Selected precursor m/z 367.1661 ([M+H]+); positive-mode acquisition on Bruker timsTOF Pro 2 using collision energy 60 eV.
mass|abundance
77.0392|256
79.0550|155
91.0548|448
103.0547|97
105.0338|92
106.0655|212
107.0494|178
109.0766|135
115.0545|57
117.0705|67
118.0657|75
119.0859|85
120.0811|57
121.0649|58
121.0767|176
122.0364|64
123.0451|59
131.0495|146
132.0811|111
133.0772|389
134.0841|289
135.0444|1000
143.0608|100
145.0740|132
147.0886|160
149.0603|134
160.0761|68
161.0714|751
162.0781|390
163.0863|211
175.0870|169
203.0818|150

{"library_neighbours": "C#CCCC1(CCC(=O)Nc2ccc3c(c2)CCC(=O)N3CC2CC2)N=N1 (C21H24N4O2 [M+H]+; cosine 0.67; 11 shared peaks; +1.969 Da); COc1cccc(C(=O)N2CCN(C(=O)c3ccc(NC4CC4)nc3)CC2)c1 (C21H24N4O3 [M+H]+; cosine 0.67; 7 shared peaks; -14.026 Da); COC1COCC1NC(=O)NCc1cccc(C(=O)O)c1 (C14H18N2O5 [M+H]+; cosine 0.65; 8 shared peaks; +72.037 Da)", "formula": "C21H22N2O4", "fragments": "161.0714 C9H9N2O+, 135.0444 C8H7O2+, 91.0548 C7H7+", "diagnostic_ions": "91.0548 = benzyl/tropylium; 77.0392 = phenyl", "smiles": "CC1(C)Cc2cccc(OCC(=O)Nc3ccc4c(c3)NC(=O)CC4)c2O1"}
